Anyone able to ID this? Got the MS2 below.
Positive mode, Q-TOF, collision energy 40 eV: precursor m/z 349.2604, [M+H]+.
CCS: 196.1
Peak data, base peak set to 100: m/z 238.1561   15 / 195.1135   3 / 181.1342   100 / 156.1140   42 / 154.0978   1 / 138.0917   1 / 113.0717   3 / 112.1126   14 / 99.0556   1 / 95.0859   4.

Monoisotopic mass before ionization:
348.2525
What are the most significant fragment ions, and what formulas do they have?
238.1561 C12H20N3O2+, 181.1342 C10H17N2O+, 156.1140 C7H14N3O+, 112.1126 C7H14N+, 95.0859 C7H11+
Ion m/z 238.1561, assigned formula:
C12H20N3O2+
Predicted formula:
C19H32N4O2
Unsaturation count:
6
Deduced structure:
O=C(NCCN1CCN(C(=O)C2CCC2)CC1)N1CC2CCCC2C1
Chemical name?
N-[2-(4-cyclobutanecarbonylpiperazin-1-yl)ethyl]-octahydrocyclopenta[c]pyrrole-2-carboxamide
